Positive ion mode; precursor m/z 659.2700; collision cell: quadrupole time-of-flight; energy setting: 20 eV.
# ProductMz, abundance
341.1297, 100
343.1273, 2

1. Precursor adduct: [2M+Na]+
2. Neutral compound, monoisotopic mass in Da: 318.1402
3. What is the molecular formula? C17H22N2O2S
